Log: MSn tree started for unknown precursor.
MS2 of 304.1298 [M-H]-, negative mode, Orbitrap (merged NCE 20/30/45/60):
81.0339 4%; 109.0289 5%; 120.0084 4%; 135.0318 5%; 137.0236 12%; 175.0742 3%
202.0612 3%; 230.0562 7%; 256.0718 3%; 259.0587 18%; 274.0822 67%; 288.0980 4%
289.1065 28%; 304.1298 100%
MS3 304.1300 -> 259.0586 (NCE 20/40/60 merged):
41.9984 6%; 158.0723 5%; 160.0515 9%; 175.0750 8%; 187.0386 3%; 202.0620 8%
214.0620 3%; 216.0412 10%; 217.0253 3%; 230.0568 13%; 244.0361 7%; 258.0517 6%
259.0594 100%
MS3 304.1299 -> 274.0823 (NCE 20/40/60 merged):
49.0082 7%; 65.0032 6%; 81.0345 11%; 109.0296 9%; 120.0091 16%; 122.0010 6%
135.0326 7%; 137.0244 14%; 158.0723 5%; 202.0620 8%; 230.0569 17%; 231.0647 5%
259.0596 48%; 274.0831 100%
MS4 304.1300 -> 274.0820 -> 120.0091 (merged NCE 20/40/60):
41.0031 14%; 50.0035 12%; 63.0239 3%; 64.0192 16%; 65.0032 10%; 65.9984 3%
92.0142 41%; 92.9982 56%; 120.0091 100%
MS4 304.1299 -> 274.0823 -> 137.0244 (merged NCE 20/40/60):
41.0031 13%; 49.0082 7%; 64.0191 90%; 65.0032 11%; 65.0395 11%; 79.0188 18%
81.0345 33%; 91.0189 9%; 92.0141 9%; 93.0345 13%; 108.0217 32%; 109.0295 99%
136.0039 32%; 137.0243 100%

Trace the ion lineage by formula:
C15H18N3O4- -(C3H9)-> C12H9N3O4-
C15H18N3O4- -(C2H6)-> C13H12N3O4-
- Molecular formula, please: C15H19N3O4
- Compound: N-(1,3-dimethyl-1H-pyrazol-5-yl)-3,4,5-trimethoxybenzamide
- Putative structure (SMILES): COc1cc(C(=O)Nc2cc(C)nn2C)cc(OC)c1OC
